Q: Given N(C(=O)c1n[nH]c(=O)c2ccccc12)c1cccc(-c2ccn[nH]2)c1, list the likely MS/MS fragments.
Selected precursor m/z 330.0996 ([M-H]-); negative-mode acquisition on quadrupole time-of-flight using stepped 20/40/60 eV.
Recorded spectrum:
102.035 (rel. int. 6); 117.047 (rel. int. 3); 145.041 (rel. int. 74); 184.052 (rel. int. 32); 287.094 (rel. int. 6); 330.100 (rel. int. 100)
Collision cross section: 183.4
